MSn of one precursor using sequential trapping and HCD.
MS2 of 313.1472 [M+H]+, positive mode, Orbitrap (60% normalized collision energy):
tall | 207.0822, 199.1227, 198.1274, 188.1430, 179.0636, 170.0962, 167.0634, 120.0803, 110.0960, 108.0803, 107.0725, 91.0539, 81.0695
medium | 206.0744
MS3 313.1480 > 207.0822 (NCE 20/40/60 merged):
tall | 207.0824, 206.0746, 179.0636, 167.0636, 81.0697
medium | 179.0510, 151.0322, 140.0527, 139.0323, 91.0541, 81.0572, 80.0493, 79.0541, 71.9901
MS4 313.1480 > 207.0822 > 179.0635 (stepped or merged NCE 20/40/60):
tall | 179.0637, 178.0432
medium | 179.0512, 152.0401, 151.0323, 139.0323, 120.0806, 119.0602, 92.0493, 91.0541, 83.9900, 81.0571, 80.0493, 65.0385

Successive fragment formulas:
C17H21N4S+ -(C7H8N)-> C10H13N3S+ -(CH2N)-> C9H11N2S+
- Molecular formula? C17H20N4S
- Proposed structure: Cc1cccc(NC2=NC(=S)N(CC#N)C23CCCCC3)c1
